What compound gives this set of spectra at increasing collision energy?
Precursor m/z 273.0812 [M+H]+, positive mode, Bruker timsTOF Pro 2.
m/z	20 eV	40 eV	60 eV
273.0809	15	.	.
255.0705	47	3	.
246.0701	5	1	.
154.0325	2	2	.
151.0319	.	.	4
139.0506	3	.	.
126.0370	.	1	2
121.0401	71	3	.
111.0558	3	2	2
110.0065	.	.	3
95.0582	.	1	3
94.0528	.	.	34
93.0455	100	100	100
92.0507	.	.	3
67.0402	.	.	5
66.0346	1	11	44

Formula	C13H12N4OS
Smiles	Cc1cnc(C(=O)Nc2sc(C)c(C)c2C#N)cn1
